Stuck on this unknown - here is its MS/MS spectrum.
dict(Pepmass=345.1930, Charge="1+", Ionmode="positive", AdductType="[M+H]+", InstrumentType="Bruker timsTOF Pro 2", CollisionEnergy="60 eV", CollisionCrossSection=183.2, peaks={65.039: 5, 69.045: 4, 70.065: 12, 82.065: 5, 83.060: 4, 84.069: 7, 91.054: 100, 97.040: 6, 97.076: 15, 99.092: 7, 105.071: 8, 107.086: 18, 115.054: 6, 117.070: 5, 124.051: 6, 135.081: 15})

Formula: C18H24N4O3
Smiles: Cc1ccc(OC(C)C(=O)N2CCN(Cc3noc(C)n3)CC2)cc1
